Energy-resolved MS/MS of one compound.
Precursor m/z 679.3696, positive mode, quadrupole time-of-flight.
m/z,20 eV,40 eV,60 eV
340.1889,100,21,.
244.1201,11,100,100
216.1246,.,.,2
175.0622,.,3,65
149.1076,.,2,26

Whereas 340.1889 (C17H22N7O+) is the most intense fragment under gentle conditions, 244.1201 (C12H14N5O+) prevails under harsh ones.
What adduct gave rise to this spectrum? [2M+H]+. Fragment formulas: 340.1889 C17H22N7O+; 244.1201 C12H14N5O+; 175.0622 C8H7N4O+; 149.1076 C9H13N2+. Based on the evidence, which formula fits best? C17H21N7O. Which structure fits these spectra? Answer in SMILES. Cc1cc(C)n2nc(C(=O)N3CCCC3c3cn(C)nc3C)nc2n1.
